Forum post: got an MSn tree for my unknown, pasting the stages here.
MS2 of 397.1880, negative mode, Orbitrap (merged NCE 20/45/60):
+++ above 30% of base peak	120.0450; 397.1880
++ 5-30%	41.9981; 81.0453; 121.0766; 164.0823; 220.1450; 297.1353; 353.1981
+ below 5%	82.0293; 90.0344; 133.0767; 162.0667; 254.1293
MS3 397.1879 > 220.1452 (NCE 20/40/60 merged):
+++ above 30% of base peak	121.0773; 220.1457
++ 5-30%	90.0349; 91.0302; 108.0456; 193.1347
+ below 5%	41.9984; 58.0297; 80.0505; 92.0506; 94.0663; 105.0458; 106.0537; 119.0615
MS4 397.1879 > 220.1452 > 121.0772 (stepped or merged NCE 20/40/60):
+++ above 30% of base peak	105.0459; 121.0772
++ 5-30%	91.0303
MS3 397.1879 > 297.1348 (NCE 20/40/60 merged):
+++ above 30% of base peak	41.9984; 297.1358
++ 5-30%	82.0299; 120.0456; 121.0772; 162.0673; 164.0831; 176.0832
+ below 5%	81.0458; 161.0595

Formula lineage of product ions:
C21H25N4O4- -(C9H7NO3)-> C12H18N3O- -(C5H9NO)-> C7H9N2-
C21H25N4O4- -(C5H8O2)-> C16H17N4O2-
1. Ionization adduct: [M-H]-
2. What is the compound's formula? C21H26N4O4
3. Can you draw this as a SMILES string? Cn1cc(C2C(CNC(=O)c3cccc(C(=O)O)c3)CC(=O)N2C(C)(C)C)cn1
